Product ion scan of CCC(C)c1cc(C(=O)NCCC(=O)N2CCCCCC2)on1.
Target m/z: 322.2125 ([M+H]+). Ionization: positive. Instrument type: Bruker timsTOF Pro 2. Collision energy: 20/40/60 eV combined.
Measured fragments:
100.113:74,113.035:8,152.071:42,154.123:46,169.098:7,181.098:28,223.108:40,322.213:100
CCS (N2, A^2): 187.2
